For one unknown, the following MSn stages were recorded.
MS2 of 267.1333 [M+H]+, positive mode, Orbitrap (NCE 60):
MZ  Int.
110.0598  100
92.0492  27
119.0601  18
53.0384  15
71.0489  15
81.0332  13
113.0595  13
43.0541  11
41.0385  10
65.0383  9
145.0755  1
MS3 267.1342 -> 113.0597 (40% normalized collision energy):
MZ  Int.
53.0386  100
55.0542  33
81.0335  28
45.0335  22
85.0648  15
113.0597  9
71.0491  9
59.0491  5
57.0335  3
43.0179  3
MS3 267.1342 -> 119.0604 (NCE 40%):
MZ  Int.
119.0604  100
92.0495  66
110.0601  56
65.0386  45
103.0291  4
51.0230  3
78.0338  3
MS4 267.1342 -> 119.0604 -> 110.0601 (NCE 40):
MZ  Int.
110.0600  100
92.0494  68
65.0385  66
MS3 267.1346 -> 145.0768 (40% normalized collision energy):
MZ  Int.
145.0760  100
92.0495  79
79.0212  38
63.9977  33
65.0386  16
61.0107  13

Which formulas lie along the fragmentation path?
C13H19N2O4+ -(C7H10N2O2)-> C6H9O2+
C13H19N2O4+ -(C6H12O4)-> C7H7N2+
C13H19N2O4+ -(C4H10O4)-> C9H9N2+
Question: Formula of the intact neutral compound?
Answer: C13H18N2O4
Question: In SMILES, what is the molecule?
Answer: COCC(C)(CC(=O)O)NC(=O)c1cccc(C)n1
